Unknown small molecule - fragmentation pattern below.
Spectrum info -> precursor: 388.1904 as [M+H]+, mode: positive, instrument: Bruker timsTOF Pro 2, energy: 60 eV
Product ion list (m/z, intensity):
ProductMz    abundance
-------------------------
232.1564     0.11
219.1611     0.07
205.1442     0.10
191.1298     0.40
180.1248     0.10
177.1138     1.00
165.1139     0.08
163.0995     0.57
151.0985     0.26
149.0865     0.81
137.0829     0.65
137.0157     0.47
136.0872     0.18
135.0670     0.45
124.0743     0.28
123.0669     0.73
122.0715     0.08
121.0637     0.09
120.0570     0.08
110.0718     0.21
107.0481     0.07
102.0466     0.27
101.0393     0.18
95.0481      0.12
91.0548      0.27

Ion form [M+H]+; neutral M computed as 388.1904 - 1.0073 = 387.1831.
How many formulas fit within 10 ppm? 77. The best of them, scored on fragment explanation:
C15H23F2N7O3 +0.2 ppm, 100%
C20H26ClN5O +1.4 ppm, 100%
C19H26N5O2P +1.8 ppm, 100%
C18H25N7OS -2.6 ppm, 100%
C18H22FN7O2 +3.2 ppm, 100%
The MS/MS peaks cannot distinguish C20H26ClN5O from C15H23F2N7O3. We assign C20H26ClN5O (+1.4 ppm error, RDBE 10).
Can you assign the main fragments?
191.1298 C10H15N4+, loss of C10H12ClNO
177.1138 C9H13N4+, loss of C11H14ClNO
151.0985 C7H11N4+, loss of C13H16ClNO
137.0829 C6H9N4+, loss of C14H18ClNO
137.0157 C8H6Cl+, loss of C12H21N5O
135.0670 C6H7N4+, loss of C14H20ClNO
123.0669 C5H7N4+, loss of C15H20ClNO
102.0466 C8H6+, loss of C12H21ClN5O
91.0548 C7H7+, loss of C13H20ClN5O; benzyl/tropylium
Pieces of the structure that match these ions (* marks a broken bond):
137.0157 *CC(*)c1ccc(Cl)cc1
What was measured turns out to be OCC(c1ccc(Cl)cc1)N1CCN(c2cc(NCC3CC3)ncn2)CC1, i.e. C20H26ClN5O.
